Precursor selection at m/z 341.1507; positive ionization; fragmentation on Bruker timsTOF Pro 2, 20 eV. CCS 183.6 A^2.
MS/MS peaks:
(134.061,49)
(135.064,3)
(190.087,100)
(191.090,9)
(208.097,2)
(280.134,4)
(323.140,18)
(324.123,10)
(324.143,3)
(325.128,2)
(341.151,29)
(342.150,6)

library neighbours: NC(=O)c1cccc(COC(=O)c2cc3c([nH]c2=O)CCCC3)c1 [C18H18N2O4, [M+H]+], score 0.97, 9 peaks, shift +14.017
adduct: [M+H]+
formula: C19H20N2O4
fragments: 324.123 C19H18NO4+; 323.140 C19H19N2O3+; 280.134 C18H18NO2+; 190.087 C11H12NO2+; 134.061 C8H8NO+
groups: ester, amide, benzene ring, pyridine
smiles: NC(=O)c1cccc(COC(=O)c2cc3c([nH]c2=O)CCCCC3)c1
